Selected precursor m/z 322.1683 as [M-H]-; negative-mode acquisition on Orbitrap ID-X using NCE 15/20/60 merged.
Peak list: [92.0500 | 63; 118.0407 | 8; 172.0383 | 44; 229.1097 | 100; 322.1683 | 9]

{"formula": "C18H21N5O", "smiles": "c1ccc(NC(=O)NC(CC(C)C)c2nnc3ccccn23)cc1"}
